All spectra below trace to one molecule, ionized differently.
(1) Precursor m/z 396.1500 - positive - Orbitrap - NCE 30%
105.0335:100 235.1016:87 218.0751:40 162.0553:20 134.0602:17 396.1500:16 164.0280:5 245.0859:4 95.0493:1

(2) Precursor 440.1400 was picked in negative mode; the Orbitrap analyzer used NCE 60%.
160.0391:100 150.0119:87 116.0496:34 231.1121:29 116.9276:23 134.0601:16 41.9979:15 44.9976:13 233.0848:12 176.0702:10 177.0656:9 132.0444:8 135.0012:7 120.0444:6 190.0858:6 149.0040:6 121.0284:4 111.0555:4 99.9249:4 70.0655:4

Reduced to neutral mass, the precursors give 395.1427 from 396.1500 as [M+H]+, 395.1418 from 440.1400 as [M+HCOO]-.
Formula: C20H21N5O2S
Fragments: from the [M+H]+ precursor, 235.1016 C11H15N4S+, 218.0751 C11H12N3S+, 162.0553 C9H8NO2+, 134.0602 C8H8NO+, 105.0335 C7H5O+
Smiles: c12cccnc1sc(N1CCC(NC(=O)CNC(=O)c3ccccc3)CC1)n2
